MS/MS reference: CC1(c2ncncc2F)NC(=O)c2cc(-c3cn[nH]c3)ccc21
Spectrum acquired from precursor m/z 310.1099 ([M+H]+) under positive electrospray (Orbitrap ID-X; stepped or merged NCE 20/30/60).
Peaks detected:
99.0351 ... 7; 115.0538 ... 4; 129.0696 ... 5; 141.0696 ... 4; 169.0761 ... 5; 171.0553 ... 3; 184.0758 ... 8; 185.0711 ... 2; 212.0821 ... 100; 236.0749 ... 2; 237.0825 ... 4; 238.0780 ... 2; 252.0812 ... 4; 265.0890 ... 7; 267.1043 ... 5; 293.0838 ... 33; 295.0871 ... 2; 310.1104 ... 38
